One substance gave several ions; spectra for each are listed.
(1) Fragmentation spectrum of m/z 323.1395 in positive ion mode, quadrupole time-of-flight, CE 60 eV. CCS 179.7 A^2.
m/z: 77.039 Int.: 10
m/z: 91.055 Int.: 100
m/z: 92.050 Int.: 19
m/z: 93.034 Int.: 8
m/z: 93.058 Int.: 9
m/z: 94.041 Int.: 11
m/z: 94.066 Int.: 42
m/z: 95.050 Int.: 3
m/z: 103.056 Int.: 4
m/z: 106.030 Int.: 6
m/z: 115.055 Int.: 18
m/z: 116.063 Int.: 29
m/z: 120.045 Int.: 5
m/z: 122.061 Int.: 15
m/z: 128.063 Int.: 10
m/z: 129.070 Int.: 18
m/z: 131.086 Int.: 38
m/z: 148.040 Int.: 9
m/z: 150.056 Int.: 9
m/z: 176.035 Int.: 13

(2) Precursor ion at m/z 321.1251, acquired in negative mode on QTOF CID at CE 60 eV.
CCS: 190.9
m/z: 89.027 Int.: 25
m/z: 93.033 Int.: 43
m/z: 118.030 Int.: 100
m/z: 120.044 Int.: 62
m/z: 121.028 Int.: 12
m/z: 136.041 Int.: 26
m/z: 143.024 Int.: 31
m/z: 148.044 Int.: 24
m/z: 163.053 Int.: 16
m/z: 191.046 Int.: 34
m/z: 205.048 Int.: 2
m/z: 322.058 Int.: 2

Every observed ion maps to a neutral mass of 322.1322 from 323.1395 as [M+H]+; 322.1324 from 321.1251 as [M-H]-.
Assigned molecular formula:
C19H18N2O3
Peak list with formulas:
from the [M+H]+ precursor, 131.086 C10H11+; 116.063 C9H8+; 94.066 C6H8N+; 92.050 C6H6N+; 91.055 C7H7+
Which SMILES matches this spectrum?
c1(C(=O)NC2(C)Cc3ccccc3C2)ccc2c(c1)NC(=O)CO2
